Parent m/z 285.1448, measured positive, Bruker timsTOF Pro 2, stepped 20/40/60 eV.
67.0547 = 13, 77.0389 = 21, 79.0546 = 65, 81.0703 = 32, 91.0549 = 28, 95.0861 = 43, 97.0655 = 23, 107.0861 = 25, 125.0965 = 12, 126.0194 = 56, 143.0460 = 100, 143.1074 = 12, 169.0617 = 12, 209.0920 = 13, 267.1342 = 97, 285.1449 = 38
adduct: [M+H]+
candidate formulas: C13H26ClFOS (-0.6 ppm), C13H20N2O5 (+1.1 ppm), C13H20F4O2 (-8.5 ppm), C11H19F3N2O3 (+9.7 ppm); 23 CHNOPSFCl formulas within 10 ppm
formula: C13H20N2O5
precursor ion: C13H21N2O5+
fragments: 267.1342 C13H19N2O4+; 143.0460 C5H7N2O3+; 126.0194 C5H4NO3+; 107.0861 C8H11+; 95.0861 C7H11+; 91.0549 C7H7+; 81.0703 C6H9+; 79.0546 C6H7+
groups: amide, alcohol, methoxy
smiles: OCCC(NC(=O)c1cc(OC)no1)C1CCOCC1
